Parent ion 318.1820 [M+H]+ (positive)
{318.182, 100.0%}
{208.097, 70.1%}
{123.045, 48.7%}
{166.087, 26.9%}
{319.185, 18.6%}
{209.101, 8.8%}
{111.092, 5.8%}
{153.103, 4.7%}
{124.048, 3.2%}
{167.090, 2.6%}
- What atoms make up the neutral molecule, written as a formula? C17H23N3O3
- Which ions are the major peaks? 208.097 C11H14NO3+; 166.087 C9H12NO2+; 123.045 C7H7O2+
- In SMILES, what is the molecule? CCc1ccc(C(=O)N2CCOCC2c2c(C)nn(C)c2C)o1
- Instrument: Bruker timsTOF Pro 2
- Energy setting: 20 eV
- CCS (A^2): 178.9
